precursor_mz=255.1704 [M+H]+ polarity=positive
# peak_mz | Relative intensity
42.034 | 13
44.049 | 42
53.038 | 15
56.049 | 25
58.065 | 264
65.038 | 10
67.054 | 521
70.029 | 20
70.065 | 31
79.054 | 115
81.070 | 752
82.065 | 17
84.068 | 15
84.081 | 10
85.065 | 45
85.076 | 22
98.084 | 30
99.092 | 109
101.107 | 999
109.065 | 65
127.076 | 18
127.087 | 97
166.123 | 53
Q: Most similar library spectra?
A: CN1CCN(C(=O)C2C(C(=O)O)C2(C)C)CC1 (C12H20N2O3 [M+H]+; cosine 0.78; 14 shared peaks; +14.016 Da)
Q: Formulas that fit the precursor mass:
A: C13H22N2O3 (+0.3 ppm), C11H24F2N2S (+1.2 ppm), C8H23ClN6O (+3.7 ppm), C7H23N6O2P (+4.4 ppm); 5 CHNOPSFCl formulas within 5 ppm
Q: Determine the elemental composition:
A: C13H22N2O3
Q: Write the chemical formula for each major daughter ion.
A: 101.107 C5H13N2+; 81.070 C6H9+; 67.054 C5H7+
Q: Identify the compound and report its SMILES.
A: CN1CCN(C(=O)CC2(C(=O)O)CCCC2)CC1
Q: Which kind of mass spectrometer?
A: Orbitrap ID-X
Q: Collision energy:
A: 60% (normalized)
